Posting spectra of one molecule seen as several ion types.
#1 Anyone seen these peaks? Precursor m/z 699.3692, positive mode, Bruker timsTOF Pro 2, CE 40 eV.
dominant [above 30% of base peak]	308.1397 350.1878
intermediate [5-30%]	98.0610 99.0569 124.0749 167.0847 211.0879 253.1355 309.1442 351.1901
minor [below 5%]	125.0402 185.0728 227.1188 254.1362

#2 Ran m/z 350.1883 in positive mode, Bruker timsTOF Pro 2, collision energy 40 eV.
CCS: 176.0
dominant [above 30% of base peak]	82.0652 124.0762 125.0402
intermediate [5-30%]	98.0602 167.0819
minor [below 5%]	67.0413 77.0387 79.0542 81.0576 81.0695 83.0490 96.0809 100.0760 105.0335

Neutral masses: 349.1810 from 699.3692 as [2M+H]+; 349.1810 from 350.1883 as [M+H]+.
From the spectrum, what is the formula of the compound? C18H24FN3O3
Which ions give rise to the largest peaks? from the [2M+H]+ precursor, 350.1878 C18H25FN3O3+; 211.0879 C10H12FN2O2+; 124.0749 C7H10NO+; 99.0569 C4H7N2O+; 98.0610 C5H8NO+
Proposed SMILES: Cc1noc(C)c1C(C)NC(=O)NCc1ccc(OC(C)C)c(F)c1
